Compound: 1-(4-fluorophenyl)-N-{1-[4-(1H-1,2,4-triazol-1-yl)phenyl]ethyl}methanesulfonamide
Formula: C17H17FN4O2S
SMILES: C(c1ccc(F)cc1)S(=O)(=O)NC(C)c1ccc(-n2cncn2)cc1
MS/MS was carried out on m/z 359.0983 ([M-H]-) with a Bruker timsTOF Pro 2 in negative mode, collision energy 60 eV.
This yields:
{"masses": [63.9635,144.0562,64.9714,77.9663,118.0288,117.0459], "heights": [100.0,17.5,17.3,14.2,4.0,3.5]}
